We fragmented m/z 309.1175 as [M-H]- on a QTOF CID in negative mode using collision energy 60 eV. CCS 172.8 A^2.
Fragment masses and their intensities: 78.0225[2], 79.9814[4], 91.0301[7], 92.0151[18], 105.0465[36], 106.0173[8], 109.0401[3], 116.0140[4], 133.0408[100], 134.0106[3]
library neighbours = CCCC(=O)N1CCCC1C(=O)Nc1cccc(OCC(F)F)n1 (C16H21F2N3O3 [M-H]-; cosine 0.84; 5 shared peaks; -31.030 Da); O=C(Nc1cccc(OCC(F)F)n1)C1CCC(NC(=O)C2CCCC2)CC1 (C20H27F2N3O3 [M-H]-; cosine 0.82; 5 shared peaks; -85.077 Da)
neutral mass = 310.1241
candidate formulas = C9H22N6O2S2 (+0.7 ppm), C14H16F2N4O2 (+2.1 ppm), C18H24Cl2 (-2.4 ppm), C11H23ClN4O2S (+5.6 ppm), C8H19ClN8O3 (-6.7 ppm); 37 CHNOPSFCl formulas within 10 ppm
formula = C14H16F2N4O2
precursor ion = C14H15F2N4O2-
rdbe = 8
groups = nitrile, urea, pyridine, piperidine
smiles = N#CC1CCN(C(=O)Nc2cccc(OCC(F)F)n2)CC1
